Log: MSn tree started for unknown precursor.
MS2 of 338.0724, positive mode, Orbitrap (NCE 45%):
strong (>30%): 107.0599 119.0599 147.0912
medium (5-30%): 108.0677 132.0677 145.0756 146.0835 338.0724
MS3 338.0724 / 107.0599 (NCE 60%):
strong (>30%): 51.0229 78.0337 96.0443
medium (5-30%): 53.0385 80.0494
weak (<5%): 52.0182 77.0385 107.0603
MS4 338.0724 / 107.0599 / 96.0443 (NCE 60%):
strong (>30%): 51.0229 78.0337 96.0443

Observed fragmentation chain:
C15H17ClN3O2S+, minus C9H10ClNO2S gives C6H7N2+
ADDUCT: [M+H]+
FORMULA: C15H16ClN3O2S
SMILES: O=S(=O)(NC1CCN(c2ccccn2)C1)c1cccc(Cl)c1
